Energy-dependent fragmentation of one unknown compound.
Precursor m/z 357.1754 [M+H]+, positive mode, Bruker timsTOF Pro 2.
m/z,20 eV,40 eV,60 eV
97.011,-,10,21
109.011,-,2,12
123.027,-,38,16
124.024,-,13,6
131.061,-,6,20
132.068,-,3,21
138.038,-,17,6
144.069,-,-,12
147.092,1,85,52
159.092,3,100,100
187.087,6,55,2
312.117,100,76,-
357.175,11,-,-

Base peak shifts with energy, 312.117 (C17H18N3OS+) first, then 159.092 (C10H11N2+) at the top of the ramp.
Formula: C19H24N4OS
Smiles: CCc1nc2ccccc2n1CC(=O)NCC(c1cccs1)N(C)C
Name: N-[2-(dimethylamino)-2-(thiophen-2-yl)ethyl]-2-(2-ethyl-1H-1,3-benzodiazol-1-yl)acetamide
